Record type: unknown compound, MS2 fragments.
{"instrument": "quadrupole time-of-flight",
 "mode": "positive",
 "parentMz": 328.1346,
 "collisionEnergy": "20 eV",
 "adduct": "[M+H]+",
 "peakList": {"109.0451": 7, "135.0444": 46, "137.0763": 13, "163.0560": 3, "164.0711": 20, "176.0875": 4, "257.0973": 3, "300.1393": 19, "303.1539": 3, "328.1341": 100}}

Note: [M+H]+ assumed; M = 328.1346 - 1.0073 = 327.1273 Da.
Accurate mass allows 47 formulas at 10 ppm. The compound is C19H18FNO3 (+0.8 ppm, 11 rings plus double bonds).
Main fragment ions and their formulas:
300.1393 C18H19FNO2+, loss of carbon monoxide (CO)
176.0875 C11H11FN+, loss of C8H8O3
164.0711 C9H10NO2+, loss of C10H9FO
163.0560 C10H8FO+, loss of C9H11NO2
137.0763 C9H10F+, loss of C10H9NO3
135.0444 C8H7O2+, loss of C11H12FNO
109.0451 C7H6F+, loss of C12H13NO3; fluorobenzyl
These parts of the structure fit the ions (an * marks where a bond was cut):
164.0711 *N(C)Cc1ccc(C(=O)O)cc1
163.0560 *C(=O)C1(c2ccccc2F)CC1
137.0763 *C1(c2ccccc2F)CC1
135.0444 *Cc1ccc(C(=O)O)cc1
Solution: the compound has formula C19H18FNO3 and SMILES CN(Cc1ccc(C(=O)O)cc1)C(=O)C1(c2ccccc2F)CC1.
